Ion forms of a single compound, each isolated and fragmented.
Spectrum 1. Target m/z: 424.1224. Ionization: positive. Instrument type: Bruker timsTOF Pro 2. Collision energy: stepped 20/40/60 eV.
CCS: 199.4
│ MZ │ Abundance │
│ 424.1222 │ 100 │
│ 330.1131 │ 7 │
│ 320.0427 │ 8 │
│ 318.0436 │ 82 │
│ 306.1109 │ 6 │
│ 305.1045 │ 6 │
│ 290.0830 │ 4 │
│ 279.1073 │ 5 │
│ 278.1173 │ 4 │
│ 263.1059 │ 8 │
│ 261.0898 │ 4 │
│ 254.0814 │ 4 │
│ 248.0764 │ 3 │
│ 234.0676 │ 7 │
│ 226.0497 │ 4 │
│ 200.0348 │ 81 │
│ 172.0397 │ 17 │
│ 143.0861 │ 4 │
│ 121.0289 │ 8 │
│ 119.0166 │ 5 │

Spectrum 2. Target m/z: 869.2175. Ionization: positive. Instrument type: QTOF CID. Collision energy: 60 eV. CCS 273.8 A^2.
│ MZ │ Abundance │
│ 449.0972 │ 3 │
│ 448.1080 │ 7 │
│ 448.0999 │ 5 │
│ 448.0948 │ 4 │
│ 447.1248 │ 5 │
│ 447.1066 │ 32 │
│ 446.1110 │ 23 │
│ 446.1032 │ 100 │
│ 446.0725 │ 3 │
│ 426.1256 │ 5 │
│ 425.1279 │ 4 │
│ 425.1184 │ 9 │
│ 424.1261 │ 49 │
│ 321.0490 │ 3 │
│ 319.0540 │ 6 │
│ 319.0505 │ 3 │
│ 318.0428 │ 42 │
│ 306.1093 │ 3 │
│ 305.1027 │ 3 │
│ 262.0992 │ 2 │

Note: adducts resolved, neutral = 423.1151 from 424.1224 as [M+H]+; 423.1141 from 869.2175 as [2M+Na]+.
Formula: C23H21NO5S
Fragments: from the [M+H]+ precursor, 318.0436 C15H12NO5S+, 263.1059 C18H15O2+, 234.0676 C16H10O2+, 200.0348 C11H6NO3+, 172.0397 C10H6NO2+
Smiles: CCc1ccc(C2c3c(oc4ccccc4c3=O)C(=O)N2C2CCS(=O)(=O)C2)cc1
